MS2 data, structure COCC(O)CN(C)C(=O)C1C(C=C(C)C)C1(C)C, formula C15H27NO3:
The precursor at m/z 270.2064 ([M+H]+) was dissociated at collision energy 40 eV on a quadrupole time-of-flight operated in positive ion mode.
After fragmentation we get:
67.0553(68), 70.0663(65), 77.0395(37), 79.0551(231), 81.0708(1000), 83.0501(48), 88.0403(48), 88.0765(79), 91.0549(52), 93.0709(84), 95.0864(211), 102.0924(39), 105.0710(81), 107.0861(39), 109.0657(124), 109.1018(73), 120.1028(121), 121.1022(73), 123.1174(451), 151.1126(60)
